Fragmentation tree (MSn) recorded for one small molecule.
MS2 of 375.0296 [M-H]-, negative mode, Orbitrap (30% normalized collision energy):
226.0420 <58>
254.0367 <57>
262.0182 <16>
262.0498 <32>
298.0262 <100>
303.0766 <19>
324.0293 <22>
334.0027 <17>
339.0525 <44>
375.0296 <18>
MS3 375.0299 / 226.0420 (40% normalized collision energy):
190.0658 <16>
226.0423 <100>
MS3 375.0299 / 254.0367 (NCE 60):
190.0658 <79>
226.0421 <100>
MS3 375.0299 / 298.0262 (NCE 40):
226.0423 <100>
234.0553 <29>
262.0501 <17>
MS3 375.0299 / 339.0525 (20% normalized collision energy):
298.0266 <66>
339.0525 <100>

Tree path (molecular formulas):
C18H13Cl2N2O3-, minus ClH gives C18H12ClN2O3-
Question: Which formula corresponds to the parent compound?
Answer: C18H14Cl2N2O3
Question: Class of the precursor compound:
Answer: Benzene and substituted derivatives / Benzoic acids and derivatives
Question: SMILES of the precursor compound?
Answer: Cc1noc(C)c1-c1cc(Cl)c(Nc2ccccc2C(=O)O)c(Cl)c1
Question: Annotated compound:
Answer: FB23
